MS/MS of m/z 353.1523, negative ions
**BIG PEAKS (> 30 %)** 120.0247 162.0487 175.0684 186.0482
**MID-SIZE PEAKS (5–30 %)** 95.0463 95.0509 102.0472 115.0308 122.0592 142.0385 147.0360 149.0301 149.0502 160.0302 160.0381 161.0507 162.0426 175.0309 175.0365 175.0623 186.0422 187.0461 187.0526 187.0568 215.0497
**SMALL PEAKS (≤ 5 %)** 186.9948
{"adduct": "[M-H]-", "formula": "C18H19FN6O", "smiles": "Cc1cc(N2CCCC(Nc3ncnc4c(F)cccc34)C2=O)n(C)n1", "instrument": "Bruker timsTOF Pro 2", "collision_energy": "60 eV", "ccs": "209.3"}
